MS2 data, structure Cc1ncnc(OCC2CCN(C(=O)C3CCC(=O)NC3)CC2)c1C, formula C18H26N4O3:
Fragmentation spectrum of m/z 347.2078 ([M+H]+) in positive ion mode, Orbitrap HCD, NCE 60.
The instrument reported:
MZ | I(rel)
98.0606 | 55
98.0967 | 999
125.0714 | 153
